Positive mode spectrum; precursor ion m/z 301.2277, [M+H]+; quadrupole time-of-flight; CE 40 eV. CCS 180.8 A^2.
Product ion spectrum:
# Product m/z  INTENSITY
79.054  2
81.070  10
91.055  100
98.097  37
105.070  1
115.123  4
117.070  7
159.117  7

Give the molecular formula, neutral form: C19H28N2O
Proper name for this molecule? 2-methyl-1-(4-phenylcyclohexanecarbonyl)piperidin-4-amine
SMILES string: CC1CC(N)CCN1C(=O)C1CCC(c2ccccc2)CC1
